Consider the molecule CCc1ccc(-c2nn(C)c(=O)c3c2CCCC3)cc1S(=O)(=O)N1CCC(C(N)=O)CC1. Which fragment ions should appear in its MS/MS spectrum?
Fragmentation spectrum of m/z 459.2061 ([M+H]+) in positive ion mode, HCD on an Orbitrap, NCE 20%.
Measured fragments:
ABUNDANT (over 30%): [414.185 [C22H28N3O3S+]	459.206 [C23H31N4O4S+]]
LESS ABUNDANT (5 to 30%): [442.179 [C23H28N3O4S+]]
LOW ABUNDANCE (up to 5%): [267.149 [C17H19N2O+]	360.137 [C18H22N3O3S+]]
